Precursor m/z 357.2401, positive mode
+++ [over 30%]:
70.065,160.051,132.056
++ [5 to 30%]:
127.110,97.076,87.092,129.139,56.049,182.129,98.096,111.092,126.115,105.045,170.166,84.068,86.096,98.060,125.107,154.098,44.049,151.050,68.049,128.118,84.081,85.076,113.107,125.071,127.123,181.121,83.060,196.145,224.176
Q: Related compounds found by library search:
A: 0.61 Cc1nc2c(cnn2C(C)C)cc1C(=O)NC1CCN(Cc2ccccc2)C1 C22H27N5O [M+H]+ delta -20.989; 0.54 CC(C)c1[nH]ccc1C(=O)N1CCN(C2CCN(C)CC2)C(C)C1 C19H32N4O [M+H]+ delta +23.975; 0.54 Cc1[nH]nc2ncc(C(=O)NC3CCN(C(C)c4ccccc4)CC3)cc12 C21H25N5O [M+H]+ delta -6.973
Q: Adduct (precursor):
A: [M+H]+
Q: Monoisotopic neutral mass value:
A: 356.2325
Q: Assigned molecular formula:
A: C19H28N6O
Q: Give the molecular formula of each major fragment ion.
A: 160.051 C8H6N3O+; 132.056 C7H6N3+; 70.065 C4H8N+
Q: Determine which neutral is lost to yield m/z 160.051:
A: C11H23N3
Q: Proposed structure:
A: CC(C)N1CCN(C2CCN(C(=O)Nc3cnn4ccccc34)C2)CC1
Q: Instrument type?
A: Orbitrap ID-X
Q: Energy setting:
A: 60% (normalized)
